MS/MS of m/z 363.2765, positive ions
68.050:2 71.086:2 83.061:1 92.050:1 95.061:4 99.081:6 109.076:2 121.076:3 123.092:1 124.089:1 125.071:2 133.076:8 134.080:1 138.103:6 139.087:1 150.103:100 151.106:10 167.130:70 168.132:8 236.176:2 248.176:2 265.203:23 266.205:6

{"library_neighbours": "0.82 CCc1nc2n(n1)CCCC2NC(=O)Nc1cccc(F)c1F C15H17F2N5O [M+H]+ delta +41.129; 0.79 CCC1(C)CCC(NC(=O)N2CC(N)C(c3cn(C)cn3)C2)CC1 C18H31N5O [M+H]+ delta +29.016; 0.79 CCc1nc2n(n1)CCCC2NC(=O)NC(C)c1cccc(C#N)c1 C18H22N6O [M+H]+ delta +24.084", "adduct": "[M+H]+", "neutral_mass": "362.2682", "formula": "C20H34N4O2", "fragments": "265.203 C14H25N4O+, 167.130 C8H15N4+, 150.103 C8H12N3+, 138.103 C7H12N3+, 133.076 C8H9N2+, 121.076 C7H9N2+, 99.081 C6H11O+, 95.061 C5H7N2+", "smiles": "c1c(C2CN(C(=O)CC(C)(C)C)CC2NC(=O)CC(C)(C)C)cnn1C", "instrument": "Bruker timsTOF Pro 2", "collision_energy": "40 eV", "ccs": "197.6"}
